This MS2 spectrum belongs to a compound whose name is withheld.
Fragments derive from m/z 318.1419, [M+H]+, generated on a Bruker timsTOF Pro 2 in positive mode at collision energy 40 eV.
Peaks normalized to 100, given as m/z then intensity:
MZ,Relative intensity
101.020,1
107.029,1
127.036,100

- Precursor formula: C17H18F2N3O+
- Write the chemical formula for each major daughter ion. 127.036 C7H5F2+
- Seeing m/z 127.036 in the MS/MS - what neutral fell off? C10H13N3O
- What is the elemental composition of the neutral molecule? C17H17F2N3O
- Substructures: amide, benzene ring, aryl fluoride
- SMILES: O=C(c1cnccn1)N(Cc1c(F)cccc1F)C1CCCC1
